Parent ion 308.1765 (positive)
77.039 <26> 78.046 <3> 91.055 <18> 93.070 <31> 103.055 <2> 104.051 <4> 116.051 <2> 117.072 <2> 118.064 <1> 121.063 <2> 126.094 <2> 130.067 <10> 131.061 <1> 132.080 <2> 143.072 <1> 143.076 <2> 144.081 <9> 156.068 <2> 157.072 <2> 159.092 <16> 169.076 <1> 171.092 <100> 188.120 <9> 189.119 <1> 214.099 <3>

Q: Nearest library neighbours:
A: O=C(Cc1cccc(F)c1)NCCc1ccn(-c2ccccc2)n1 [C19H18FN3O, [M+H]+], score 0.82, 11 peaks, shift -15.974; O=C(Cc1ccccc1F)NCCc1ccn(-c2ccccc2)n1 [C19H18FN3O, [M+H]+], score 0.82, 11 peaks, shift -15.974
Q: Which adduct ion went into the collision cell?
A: [M+H-NH3]+
Q: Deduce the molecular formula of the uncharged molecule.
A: C19H24N4O
Q: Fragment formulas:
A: 171.092 C11H11N2+, 159.092 C10H11N2+, 93.070 C7H9+, 91.055 C7H7+, 77.039 C6H5+
Q: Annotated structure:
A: NC1CC2CC(C(=O)NCCc3ccnn3-c3ccccc3)CC12
Q: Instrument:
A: Bruker timsTOF Pro 2
Q: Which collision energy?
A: 40 eV
Q: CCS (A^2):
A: 171.7
